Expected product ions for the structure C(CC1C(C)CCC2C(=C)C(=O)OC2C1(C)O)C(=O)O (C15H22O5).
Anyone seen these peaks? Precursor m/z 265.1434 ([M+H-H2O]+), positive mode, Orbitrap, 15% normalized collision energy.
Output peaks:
137.0599 <0.04>
151.0752 <0.06>
159.1168 <0.07>
173.1326 <0.08>
183.1171 <0.12>
187.1117 <0.10>
189.0909 <0.03>
191.1069 <0.06>
201.1274 <0.51>
203.1071 <0.03>
203.1427 <0.04>
205.1230 <0.03>
211.1121 <0.08>
219.1383 <0.34>
229.1225 <1.00>
247.1329 <0.56>
265.1433 <0.13>
